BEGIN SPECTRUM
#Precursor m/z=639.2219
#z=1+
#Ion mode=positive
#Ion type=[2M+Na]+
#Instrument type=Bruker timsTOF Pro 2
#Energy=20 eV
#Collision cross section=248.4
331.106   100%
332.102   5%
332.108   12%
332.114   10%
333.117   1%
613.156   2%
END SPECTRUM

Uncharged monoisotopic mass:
308.1161
Deduce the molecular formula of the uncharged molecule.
C18H16N2O3
